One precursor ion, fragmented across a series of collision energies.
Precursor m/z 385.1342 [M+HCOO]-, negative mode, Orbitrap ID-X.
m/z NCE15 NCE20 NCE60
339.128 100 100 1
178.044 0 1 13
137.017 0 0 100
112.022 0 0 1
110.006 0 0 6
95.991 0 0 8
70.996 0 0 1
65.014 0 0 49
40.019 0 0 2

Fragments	339.128 C18H19N4OS-, 178.044 C8H8N3S-, 65.014 C3HN2-
Formula	C18H20N4OS
Name	3-(2,4-dimethylthiazol-5-yl)-N-(3-phenylpropyl)-1H-pyrazole-5-carboxamide
Smiles	Cc1nc(C)c(-c2cc(C(=O)NCCCc3ccccc3)n[nH]2)s1
